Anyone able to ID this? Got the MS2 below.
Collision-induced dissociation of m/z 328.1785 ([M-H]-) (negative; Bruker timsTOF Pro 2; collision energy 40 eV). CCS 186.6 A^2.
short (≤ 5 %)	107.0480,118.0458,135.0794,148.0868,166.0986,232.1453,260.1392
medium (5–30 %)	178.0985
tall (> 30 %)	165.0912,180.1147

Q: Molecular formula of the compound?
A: C17H23N5O2
Q: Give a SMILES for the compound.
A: C#CCCC1(CCC(=O)Nc2cc(C3CCCOC3)nn2C)N=N1
